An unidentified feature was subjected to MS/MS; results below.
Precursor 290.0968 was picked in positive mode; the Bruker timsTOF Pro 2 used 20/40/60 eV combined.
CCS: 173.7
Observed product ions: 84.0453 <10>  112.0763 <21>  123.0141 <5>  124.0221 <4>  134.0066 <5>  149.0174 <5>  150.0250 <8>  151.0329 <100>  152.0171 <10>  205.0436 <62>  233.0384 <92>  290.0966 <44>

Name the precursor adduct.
[M+H]+
Neutral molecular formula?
C14H15N3O2S
Substance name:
N-(1,3-benzothiazol-5-yl)-1-ethyl-5-oxopyrrolidine-3-carboxamide
Any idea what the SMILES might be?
CCN1CC(C(=O)Nc2ccc3scnc3c2)CC1=O
